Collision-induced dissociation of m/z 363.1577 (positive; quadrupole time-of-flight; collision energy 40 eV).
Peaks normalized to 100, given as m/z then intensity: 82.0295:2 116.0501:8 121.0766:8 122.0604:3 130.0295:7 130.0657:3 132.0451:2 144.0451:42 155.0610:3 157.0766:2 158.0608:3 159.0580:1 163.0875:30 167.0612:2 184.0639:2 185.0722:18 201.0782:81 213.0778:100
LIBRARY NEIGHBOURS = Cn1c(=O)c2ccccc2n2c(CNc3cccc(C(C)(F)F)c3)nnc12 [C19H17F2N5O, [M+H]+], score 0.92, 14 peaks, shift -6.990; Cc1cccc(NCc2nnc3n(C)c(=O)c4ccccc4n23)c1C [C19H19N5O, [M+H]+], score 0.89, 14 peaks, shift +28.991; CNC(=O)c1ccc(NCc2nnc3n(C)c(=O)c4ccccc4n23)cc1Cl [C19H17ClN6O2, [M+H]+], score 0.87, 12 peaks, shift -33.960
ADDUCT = [M+H]+
FORMULA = C19H18N6O2
FRAGMENTS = 213.0778 C11H9N4O+, 201.0782 C10H9N4O+, 144.0451 C9H6NO+
SMILES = CC(=O)Nc1ccc(NCc2nnc3n(C)c(=O)c4ccccc4n23)cc1
